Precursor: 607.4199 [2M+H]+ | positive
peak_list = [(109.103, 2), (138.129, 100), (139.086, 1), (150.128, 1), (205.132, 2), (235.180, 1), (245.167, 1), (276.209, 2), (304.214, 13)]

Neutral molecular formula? C16H25N5O. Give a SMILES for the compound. C12CCCCC1CCNC2C(=O)N1CCCn2nncc2C1. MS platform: Bruker timsTOF Pro 2. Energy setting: 60 eV. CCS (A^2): 239.3.
